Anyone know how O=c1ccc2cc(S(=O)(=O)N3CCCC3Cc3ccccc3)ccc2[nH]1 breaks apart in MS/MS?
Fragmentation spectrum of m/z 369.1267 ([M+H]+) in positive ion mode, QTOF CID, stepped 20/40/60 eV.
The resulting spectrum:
91.0545(2)
116.0499(5)
117.0680(7)
127.0421(17)
128.0498(13)
133.0526(3)
144.0450(9)
145.0527(45)
160.0400(3)
160.1127(32)
161.0475(3)
162.0556(18)
208.0071(5)
210.0227(2)
369.1274(100)
